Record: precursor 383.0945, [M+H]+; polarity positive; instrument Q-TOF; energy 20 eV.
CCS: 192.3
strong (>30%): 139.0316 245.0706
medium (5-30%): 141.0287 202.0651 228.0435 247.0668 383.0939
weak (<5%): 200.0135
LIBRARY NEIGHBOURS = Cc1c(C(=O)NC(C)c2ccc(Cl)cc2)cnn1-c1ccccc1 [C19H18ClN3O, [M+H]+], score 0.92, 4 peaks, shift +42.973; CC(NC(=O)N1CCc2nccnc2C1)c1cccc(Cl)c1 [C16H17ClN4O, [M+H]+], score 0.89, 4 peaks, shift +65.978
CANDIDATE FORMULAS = C16H19ClN4O3S (+1.5 ppm), C20H16FN2O3P (-2.7 ppm), C15H21Cl2F5O (-4.5 ppm), C10H19F4N4O3PS (+5.4 ppm), C13H20ClF5N2OS (-8.6 ppm); 184 CHNOPSFCl formulas within 10 ppm
FORMULA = C16H19ClN4O3S
FRAGMENTS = 228.0435 C8H10N3O3S+, 139.0316 C8H8Cl+
SMILES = CC(NC(=O)Nc1ccc(S(=O)(=O)N(C)C)cn1)c1cccc(Cl)c1
